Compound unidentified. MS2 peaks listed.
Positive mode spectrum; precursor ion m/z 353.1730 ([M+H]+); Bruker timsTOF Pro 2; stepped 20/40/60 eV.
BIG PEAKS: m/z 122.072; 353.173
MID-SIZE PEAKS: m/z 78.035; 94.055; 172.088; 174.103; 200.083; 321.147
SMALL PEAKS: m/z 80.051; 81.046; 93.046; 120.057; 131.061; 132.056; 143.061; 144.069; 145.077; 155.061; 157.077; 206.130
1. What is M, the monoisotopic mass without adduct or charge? 352.1648
2. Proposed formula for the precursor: C18H21N6O2+
3. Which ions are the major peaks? 321.147 C17H17N6O+, 200.083 C11H10N3O+, 174.103 C10H12N3+, 172.088 C10H10N3+, 122.072 C6H8N3+, 94.055 C5H6N2+, 93.046 C5H5N2+, 78.035 C5H4N+
4. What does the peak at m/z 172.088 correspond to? C10H10N3+
5. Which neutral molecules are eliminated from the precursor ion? CH4O (methanol) to 321.147
6. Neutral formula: C18H20N6O2
7. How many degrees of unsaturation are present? 12
8. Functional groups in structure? methoxy; tertiary amine; pyridine; piperidine; pyrimidine
9. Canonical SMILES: COC1(c2nc(-c3ccccn3)no2)CCN(Cc2ncccn2)CC1
